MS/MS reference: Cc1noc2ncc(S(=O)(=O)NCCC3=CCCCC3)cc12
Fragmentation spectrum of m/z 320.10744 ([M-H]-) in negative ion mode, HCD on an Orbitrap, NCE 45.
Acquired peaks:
mz | intensity | assignment
:-: | :-: | :-:
64.01872 | 8 | 
118.01681 | 17 | C6H2N2O-
119.02436 | 5 | C6H3N2O-
133.04009 | 5 | C7H5N2O-
146.03520 | 6 | 
181.97847 | 63 | C6H2N2O3S-
197.00150 | 5 | C7H5N2O3S-
209.99712 | 100 | C7H4N3O3S-
